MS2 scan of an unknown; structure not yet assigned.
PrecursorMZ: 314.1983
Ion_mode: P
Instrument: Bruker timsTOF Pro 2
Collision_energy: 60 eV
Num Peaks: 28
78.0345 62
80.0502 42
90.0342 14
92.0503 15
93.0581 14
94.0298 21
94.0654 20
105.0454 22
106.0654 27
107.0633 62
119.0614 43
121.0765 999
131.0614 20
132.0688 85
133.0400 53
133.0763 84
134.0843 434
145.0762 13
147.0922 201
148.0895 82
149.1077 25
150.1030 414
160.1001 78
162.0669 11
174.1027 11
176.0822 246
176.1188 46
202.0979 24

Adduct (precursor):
[M+H]+
Exact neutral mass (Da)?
313.1903
Formula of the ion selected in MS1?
C17H24N5O+
What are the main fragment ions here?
150.1030 C8H12N3+, 134.0843 C8H10N2+, 121.0765 C7H9N2+
Fragment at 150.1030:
C8H12N3+
Identify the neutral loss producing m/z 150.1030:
C9H12N2O
Which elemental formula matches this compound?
C17H23N5O
Degrees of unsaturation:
9
Functional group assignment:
amide, tertiary amine, aniline nitrogen, pyridine, piperazine
Structure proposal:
CCN1CCN(c2cc(CNC(=O)c3ccc[nH]3)ccn2)CC1
